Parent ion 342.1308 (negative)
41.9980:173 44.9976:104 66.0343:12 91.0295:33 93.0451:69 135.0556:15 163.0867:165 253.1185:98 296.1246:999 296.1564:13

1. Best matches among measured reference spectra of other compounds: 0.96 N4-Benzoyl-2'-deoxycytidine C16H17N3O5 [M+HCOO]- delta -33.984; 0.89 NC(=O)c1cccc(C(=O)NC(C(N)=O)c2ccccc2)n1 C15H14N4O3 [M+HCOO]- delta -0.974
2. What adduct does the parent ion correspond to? [M+HCOO]-
3. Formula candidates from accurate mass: C13H19N3O5 (+0.4 ppm), C19H17F2N (-1.0 ppm), C11H21F2N3O2S (+1.2 ppm), C8H20ClN7O3 (+3.3 ppm), C14H20FN3OS (+5.0 ppm); 13 CHNOPSFCl formulas within 5 ppm
4. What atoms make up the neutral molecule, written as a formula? C13H19N3O5
5. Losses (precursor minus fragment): CH2O2 (formic acid from the adduct) to 296.1246
6. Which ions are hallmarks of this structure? 41.9980 = cyanate
7. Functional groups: amide; alcohol; pyrimidine
8. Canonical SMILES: CC(C)C(=O)Nc1ccn(C2CC(O)C(CO)O2)c(=O)n1
9. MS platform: Orbitrap ID-X
10. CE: stepped or merged NCE 15/20/60
